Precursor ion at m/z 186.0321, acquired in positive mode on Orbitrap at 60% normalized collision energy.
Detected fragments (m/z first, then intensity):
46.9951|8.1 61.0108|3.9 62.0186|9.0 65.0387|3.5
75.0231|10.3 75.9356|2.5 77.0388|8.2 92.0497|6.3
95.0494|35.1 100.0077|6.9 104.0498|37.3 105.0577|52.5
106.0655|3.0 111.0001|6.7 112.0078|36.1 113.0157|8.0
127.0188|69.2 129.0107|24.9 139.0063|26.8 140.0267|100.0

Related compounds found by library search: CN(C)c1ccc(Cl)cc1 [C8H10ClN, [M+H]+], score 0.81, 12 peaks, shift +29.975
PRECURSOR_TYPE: [M+H]+
Formula: C8H8ClNO2
Product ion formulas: 140.0267 C7H7ClN+; 127.0188 C6H6ClN+; 105.0577 C7H7N+
Structural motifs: carboxylic acid, aniline nitrogen, benzene ring, aryl chloride
Canonical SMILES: O=C(O)CNc1ccc(Cl)cc1
